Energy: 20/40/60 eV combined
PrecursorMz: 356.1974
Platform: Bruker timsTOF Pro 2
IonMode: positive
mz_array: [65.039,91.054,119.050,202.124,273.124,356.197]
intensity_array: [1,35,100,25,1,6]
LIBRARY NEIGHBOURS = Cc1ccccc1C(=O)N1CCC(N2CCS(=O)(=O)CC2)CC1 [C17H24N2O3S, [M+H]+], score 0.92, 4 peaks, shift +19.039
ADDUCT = [M+H]+
NEUTRAL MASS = 355.1896
CANDIDATE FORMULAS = C20H25N3O3 (+1.5 ppm), C17H32ClF2NS (-3.0 ppm), C14H27F2N3O5 (-4.9 ppm), C15H23F2N7O (-8.7 ppm); 45 CHNOPSFCl formulas within 10 ppm
FORMULA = C20H25N3O3
GROUPS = amide; benzene ring; piperidine
NAME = 1-(3-methylbenzoyl)-2-[5-(oxan-4-yl)-1,3,4-oxadiazol-2-yl]piperidine
SMILES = Cc1cccc(C(=O)N2CCCCC2c2nnc(C3CCOCC3)o2)c1
